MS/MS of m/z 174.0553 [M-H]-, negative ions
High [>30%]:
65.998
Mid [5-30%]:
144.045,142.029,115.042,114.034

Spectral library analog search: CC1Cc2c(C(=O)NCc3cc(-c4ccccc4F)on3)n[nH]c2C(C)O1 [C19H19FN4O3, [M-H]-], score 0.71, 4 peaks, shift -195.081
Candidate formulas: C5H10ClN5 (+0.6 ppm), C5H9F4NO (+3.1 ppm), C10H9NO2 (-4.3 ppm)
Molecular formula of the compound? C10H9NO2
Annotate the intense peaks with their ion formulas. 142.029 C9H4NO-; 115.042 C8H5N-; 114.034 C8H4N-
Rings/DBs: 7
Compound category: Indoles and derivatives / Indolecarboxylic acids and derivatives
What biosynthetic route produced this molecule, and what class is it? Alkaloids; Tryptophan alkaloids; Simple indole alkaloids
What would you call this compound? Methyl indole-3-carboxylate
Assigned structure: COC(=O)c1c[nH]c2ccccc12
List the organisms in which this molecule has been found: Aristolochia kaempferi, Aristolochia cucurbitifolia
Instrument: Orbitrap ID-X
Energy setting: NCE 60
